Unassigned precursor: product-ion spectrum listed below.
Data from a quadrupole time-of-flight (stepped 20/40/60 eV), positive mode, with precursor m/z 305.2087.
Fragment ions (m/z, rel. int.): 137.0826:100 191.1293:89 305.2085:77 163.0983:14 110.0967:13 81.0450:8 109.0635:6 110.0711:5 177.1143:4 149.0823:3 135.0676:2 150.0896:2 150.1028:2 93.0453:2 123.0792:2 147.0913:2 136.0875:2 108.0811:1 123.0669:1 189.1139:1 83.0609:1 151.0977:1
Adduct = [M+H]+
Neutral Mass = 304.2012
Formula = C15H24N6O
Smiles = CNc1cc(N2CCC(N3CCCC3C(N)=O)CC2)ncn1
Name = 1-{1-[6-(methylamino)pyrimidin-4-yl]piperidin-4-yl}pyrrolidine-2-carboxamide
